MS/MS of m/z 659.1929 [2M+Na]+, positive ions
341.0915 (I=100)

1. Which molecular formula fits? C16H15FN2O4
2. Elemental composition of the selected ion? C32H30F2N4NaO8+
3. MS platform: Bruker timsTOF Pro 2
4. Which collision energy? 20 eV
5. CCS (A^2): 284.6
